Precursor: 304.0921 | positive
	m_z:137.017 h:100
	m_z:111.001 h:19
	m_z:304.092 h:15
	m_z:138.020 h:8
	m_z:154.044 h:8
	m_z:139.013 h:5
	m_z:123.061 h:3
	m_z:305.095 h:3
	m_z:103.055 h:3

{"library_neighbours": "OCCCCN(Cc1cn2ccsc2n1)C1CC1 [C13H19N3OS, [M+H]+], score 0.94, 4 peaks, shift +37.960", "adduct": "[M+H]+", "formula": "C15H14FN3OS", "smiles": "c1cccc(CCC(=O)NCc2cn3ccsc3n2)c1F", "instrument": "Bruker timsTOF Pro 2", "collision_energy": "stepped 20/40/60 eV", "ccs": "162.0"}
